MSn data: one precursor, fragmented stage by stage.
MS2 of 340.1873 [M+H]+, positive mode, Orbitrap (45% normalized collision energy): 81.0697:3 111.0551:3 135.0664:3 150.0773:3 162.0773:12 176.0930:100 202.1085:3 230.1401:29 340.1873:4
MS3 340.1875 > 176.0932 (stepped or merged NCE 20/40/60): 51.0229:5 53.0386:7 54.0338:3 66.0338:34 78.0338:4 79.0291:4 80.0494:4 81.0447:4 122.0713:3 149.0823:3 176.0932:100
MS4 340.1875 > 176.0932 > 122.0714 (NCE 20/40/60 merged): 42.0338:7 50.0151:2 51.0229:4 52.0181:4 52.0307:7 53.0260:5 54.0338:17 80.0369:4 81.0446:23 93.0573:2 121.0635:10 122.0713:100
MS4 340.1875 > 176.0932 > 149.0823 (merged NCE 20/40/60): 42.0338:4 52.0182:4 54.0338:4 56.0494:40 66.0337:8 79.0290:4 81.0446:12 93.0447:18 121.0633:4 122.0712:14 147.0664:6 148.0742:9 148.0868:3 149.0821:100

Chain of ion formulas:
C17H22N7O+ -(C9H12N2O)-> C8H10N5+ -(C2H2N2)-> C6H8N3+
C17H22N7O+ -(C9H12N2O)-> C8H10N5+ -(CHN)-> C7H9N4+
{"formula": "C17H21N7O", "smiles": "Cc1cnc(OCC2CCCN(c3ccc4nnc(C)n4n3)C2)nc1"}
